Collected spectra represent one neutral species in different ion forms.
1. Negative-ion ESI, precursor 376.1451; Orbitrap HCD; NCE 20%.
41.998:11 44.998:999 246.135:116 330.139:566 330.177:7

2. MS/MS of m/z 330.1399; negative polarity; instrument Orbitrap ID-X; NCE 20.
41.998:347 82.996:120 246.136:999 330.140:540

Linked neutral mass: 331.1469 from 376.1451 as [M+HCOO]-; 331.1472 from 330.1399 as [M-H]-
1. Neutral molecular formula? C16H21N5OS
2. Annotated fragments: from the [M-H]- precursor, 246.136 C12H16N5O-; 82.996 C4H3S-; 41.998 CNO-
3. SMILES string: Cc1nc(NCCNC(=O)c2cccs2)cc(N2CCCC2)n1
